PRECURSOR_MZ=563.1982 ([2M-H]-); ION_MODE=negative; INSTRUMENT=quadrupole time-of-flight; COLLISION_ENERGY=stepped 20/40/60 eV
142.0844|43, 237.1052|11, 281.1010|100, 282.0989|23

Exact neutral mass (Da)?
282.1038
Chemical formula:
C13H18N2O3S
In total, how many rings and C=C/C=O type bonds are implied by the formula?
6
Assigned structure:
C(=O)(O)C1(NC(=O)CCc2nccs2)CCCCC1
